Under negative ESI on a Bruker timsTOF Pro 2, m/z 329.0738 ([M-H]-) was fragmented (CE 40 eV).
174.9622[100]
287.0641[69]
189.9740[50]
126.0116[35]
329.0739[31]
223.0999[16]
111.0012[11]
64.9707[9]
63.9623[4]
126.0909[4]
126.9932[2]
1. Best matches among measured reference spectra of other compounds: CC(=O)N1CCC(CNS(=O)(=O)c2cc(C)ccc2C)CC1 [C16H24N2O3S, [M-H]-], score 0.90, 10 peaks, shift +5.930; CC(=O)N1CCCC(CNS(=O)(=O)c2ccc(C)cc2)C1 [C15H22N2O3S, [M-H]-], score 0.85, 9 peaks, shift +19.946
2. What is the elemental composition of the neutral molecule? C14H19ClN2O3S
3. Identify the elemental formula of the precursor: C14H18ClN2O3S-
4. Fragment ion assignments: 287.0641 C12H16ClN2O2S-, 189.9740 C6H5ClNO2S-, 174.9622 C6H4ClO2S-
5. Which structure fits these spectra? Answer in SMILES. CC(=O)N1CCC(CNS(=O)(=O)c2cccc(Cl)c2)CC1
